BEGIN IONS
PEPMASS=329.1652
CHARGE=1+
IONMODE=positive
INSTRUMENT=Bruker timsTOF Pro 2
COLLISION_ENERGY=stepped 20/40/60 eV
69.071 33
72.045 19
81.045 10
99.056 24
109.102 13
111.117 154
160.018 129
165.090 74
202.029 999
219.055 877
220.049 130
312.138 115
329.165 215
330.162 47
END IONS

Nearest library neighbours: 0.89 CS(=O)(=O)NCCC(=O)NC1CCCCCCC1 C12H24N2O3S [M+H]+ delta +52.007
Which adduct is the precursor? [M+H]+
Formulas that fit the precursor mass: C15H30Cl2O3 (+2.2 ppm), C10H23F2N6O2P (-2.7 ppm), C14H24N4O3S (+3.1 ppm), C15H25N2O4P (+8.3 ppm); 41 CHNOPSFCl formulas within 10 ppm
Suggest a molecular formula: C14H24N4O3S
Precursor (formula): C14H25N4O3S+
What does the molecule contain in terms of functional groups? amide; sulfonamide; pyrazole
Canonical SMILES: CC(C1CCCCC1)N(C)C(=O)Cn1cc(S(N)(=O)=O)cn1
Q: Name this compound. N-(1-cyclohexylethyl)-N-methyl-2-(4-sulfamoyl-1H-pyrazol-1-yl)acetamide
